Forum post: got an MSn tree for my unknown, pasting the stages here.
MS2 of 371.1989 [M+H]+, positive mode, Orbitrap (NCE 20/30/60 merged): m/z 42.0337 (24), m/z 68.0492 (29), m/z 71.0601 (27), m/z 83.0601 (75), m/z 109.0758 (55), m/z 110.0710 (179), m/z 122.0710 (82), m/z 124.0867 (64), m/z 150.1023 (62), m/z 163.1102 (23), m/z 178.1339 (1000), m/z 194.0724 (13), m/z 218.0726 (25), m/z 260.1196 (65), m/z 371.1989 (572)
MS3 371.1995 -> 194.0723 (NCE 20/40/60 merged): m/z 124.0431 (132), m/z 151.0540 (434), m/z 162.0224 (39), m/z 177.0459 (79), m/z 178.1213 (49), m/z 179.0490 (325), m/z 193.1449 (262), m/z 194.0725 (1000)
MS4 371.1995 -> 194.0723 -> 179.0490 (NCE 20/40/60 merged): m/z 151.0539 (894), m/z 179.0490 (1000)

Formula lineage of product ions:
C19H24FN6O+ -(C10H15N3)-> C9H9FN3O+ -(CH3)-> C8H6FN3O+
- Give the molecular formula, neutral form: C19H23FN6O
- What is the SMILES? Cn1nc(C)cc1N1CCCC(Nc2ncnc3c(F)c(OC)ccc23)C1
